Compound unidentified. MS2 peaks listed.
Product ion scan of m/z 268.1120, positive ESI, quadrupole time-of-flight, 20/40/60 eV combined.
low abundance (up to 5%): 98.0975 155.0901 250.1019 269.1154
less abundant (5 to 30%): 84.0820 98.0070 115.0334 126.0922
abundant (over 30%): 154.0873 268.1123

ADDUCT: [M+H]+
NEUTRAL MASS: 267.1041
PRECURSOR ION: C12H18N3O2S+
FRAGMENTS: 154.0873 C8H12NO2+; 126.0922 C7H12NO+; 115.0334 C4H7N2S+; 98.0070 C4H4NS+; 84.0820 C5H10N+
FORMULA: C12H17N3O2S
RDBE: 6
GROUPS: amide, lactam, thiazole
SMILES: CN1CCCCC(C(=O)NCc2nccs2)C1=O
